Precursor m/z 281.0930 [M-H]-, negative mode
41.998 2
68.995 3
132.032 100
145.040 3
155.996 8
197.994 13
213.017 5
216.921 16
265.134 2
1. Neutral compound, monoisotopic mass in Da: 282.1004
2. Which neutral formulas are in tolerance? C14H16F2N2S (+0.2 ppm), C16H14N2O3 (-0.6 ppm), C8H16ClFN6O2 (-1.6 ppm), C11H17F3N2OS (-3.9 ppm), C9H11FN8O2 (+4.9 ppm); 18 CHNOPSFCl formulas within 5 ppm
3. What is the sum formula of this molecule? C16H14N2O3
4. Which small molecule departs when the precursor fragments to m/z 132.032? C9H9O2
5. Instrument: Orbitrap ID-X
6. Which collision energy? NCE 60
